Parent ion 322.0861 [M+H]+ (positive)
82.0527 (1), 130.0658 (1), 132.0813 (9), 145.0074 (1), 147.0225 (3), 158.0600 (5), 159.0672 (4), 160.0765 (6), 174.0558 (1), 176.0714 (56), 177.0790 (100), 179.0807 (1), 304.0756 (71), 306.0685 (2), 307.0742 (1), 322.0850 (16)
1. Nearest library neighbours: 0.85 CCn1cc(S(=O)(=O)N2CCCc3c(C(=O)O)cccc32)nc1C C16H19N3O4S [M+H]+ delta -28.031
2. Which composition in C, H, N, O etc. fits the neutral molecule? C14H15N3O4S
3. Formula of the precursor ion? C14H16N3O4S+
4. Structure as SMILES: Cn1cc(S(=O)(=O)N2CCCc3c(C(=O)O)cccc32)cn1
5. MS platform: Bruker timsTOF Pro 2
6. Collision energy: 20 eV
7. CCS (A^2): 168.3
